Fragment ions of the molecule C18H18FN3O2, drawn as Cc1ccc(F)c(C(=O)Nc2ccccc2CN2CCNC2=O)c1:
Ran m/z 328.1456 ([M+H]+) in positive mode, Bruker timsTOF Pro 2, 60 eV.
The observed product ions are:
77.0389 18 C6H5+
78.0339 3
83.0294 22
89.0391 3 C7H5+
104.0502 16
109.0456 95 C7H6F+
132.0454 64
137.0405 100 C8H6FO+
Collision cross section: 175.9
